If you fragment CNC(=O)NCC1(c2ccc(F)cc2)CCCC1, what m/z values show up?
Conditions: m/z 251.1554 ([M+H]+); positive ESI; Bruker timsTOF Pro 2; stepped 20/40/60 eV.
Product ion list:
75.0558 : 7 (C2H7N2O+)
81.0706 : 3 (C6H9+)
83.0298 : 13
98.0970 : 4 (C6H12N+)
109.0452 : 100 (C7H6F+)
135.0610 : 3 (C9H8F+)
177.1077 : 8 (C12H14F+)
251.1557 : 20 (C14H20FN2O+)
